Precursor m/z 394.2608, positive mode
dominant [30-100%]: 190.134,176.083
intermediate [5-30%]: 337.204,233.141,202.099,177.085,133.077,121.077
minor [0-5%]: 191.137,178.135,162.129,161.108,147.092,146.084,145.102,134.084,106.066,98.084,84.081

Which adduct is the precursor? [M+H]+. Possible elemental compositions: C23H31N5O (+1.7 ppm), C15H35N7O3S (+3.3 ppm), C19H39NO5S (-3.5 ppm), C18H37FN3O3P (-5.4 ppm); 25 CHNOPSFCl formulas within 10 ppm. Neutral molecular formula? C23H31N5O. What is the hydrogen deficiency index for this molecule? 11. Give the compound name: 3-benzyl-N-{[6-(4-methylpiperazin-1-yl)pyridin-3-yl]methyl}pyrrolidine-1-carboxamide. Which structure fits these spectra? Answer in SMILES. CN1CCN(c2ccc(CNC(=O)N3CCC(Cc4ccccc4)C3)cn2)CC1. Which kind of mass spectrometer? Bruker timsTOF Pro 2. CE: 40 eV. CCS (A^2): 209.9.
